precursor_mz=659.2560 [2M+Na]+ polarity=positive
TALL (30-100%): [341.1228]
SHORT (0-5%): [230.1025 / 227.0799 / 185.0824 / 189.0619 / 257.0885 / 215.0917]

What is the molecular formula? C15H18N4O4
What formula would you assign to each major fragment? 227.0799 C11H12N2NaO2+
Elucidated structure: COc1cc(C)cnc1C(=O)NC1COCC1Oc1cn[nH]c1
Which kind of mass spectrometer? Bruker timsTOF Pro 2
Collision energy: 60 eV
Collision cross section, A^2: 248.4
